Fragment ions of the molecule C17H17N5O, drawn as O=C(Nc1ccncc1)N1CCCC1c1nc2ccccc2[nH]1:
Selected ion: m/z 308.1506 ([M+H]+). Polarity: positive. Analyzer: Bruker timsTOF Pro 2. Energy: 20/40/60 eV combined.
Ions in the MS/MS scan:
| m/z | rel. int. | ion |
|---|---|---|
| 70.065 | 10 | C4H8N+ |
| 92.050 | 4 |  |
| 95.061 | 6 | C5H7N2+ |
| 119.061 | 100 | C7H7N2+ |
| 121.040 | 18 | C6H5N2O+ |
| 132.069 | 2 | C8H8N2+ |
| 156.069 | 6 | C10H8N2+ |
| 158.085 | 4 | C10H10N2+ |
| 169.077 | 2 | C11H9N2+ |
| 171.092 | 8 | C11H11N2+ |
| 188.119 | 52 | C11H14N3+ |
| 214.099 | 5 | C12H12N3O+ |
| 308.151 | 5 | C17H18N5O+ |
